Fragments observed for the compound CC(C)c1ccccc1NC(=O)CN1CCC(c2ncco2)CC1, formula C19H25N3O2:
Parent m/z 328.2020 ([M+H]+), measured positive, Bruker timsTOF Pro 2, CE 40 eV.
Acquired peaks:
94.066 (2.9) C6H8N+
96.081 (67.8) C6H10N+
122.060 (85.1) C7H8NO+
165.103 (100.0) C9H13N2O+
